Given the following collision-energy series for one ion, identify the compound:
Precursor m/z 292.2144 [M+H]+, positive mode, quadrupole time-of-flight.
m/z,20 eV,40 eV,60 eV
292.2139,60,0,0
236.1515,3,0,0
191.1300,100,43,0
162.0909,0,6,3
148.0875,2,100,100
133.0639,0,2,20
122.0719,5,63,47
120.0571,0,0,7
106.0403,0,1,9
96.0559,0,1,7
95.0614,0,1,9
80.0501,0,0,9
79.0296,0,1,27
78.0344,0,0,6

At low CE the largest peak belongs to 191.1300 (C10H15N4+); by high CE, 148.0875 (C8H10N3+) is largest.
{"formula": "C15H25N5O", "smiles": "c1ccnc(N2CCN(C(C)C(=O)NC(C)(C)C)CC2)n1"}
